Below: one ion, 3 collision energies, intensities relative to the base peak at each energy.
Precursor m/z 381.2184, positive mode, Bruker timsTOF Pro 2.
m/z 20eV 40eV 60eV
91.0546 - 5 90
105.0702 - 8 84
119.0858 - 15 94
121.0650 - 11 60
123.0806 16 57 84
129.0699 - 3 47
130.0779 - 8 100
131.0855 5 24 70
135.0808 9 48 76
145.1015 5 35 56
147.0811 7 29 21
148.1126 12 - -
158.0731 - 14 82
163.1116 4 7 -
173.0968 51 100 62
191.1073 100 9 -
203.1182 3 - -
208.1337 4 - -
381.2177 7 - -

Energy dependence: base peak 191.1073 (C12H15O2+) at low CE -> 130.0779 (C10H10+) at high CE.
How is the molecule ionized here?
[M+H]+
MS2 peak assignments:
191.1073 C12H15O2+, 173.0968 C12H13O+, 158.0731 C11H10O+, 148.1126 C10H14N+, 147.0811 C10H11O+, 145.1015 C11H13+, 135.0808 C9H11O+, 131.0855 C10H11+
Molecular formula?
C23H28N2O3
Identify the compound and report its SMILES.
Cc1ccc(CNC(=O)NC2(C)Cc3ccccc3C2)c(OC2CCOC2)c1
What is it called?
3-(2-methyl-2,3-dihydro-1H-inden-2-yl)-1-{[4-methyl-2-(oxolan-3-yloxy)phenyl]methyl}urea
